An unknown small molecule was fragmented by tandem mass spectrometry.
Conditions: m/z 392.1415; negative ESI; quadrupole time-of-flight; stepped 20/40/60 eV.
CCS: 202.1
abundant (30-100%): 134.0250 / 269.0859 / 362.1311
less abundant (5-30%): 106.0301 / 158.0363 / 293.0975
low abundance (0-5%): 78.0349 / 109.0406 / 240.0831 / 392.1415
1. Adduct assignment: [M-H]-
2. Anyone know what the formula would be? C22H20FN3O3
3. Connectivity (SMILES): O=C(Nc1ccc(OCc2noc(C3CC3)n2)cc1)C1(c2ccc(F)cc2)CC1
